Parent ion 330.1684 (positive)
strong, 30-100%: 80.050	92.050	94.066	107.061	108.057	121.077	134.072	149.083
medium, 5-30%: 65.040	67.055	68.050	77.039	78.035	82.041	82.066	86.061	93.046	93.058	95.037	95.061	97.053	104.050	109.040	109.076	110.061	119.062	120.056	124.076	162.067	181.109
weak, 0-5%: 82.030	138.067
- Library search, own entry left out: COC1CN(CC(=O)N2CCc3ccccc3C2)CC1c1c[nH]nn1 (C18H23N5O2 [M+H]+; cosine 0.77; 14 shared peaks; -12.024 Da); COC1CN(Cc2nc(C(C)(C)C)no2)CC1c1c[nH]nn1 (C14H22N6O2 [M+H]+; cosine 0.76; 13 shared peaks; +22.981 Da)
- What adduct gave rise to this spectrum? [M+H]+
- Exact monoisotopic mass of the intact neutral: 329.1600
- What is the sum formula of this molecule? C15H19N7O2
- Fragment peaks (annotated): 121.077 C7H9N2+; 108.057 C5H6N3+; 80.050 C5H6N+
- SMILES: N1(Cc2cc(-c3cnn(C)c3)no2)CC(OC)C(c2c[nH]nn2)C1
- Which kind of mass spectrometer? Bruker timsTOF Pro 2
- Which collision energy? 60 eV
